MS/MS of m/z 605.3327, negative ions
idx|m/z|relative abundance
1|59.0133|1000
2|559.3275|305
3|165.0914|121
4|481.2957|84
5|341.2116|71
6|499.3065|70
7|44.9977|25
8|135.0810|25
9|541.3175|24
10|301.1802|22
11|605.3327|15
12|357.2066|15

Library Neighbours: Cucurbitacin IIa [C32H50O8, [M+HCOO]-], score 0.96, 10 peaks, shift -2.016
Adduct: [M+HCOO]-
Formula: C32H48O8
Fragments: 559.3275 C32H47O8-; 499.3065 C30H43O6-; 481.2957 C30H41O5-; 341.2116 C22H29O3-; 165.0914 C10H13O2-; 59.0133 C2H3O2-
Diagnostic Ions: 59.0133 = acetate or sugar cross-ring ion
Class: Lipids and lipid-like molecules / Steroids and steroid derivatives
Np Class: Terpenoids; Triterpenoids; Cucurbitane triterpenoids
Smiles: CC(=O)OC(C)(C)CCC(=O)C(C)(O)C1C(O)CC2(C)C3CC=C4C(CC(O)C(=O)C4(C)C)C3(C)C(=O)CC12C
Name: Dihydrocucurbitacin b
Reported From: Bryonia alba, Wilbrandia ebracteata and others
Instrument: Orbitrap ID-X
Collision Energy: merged NCE 15/20/60
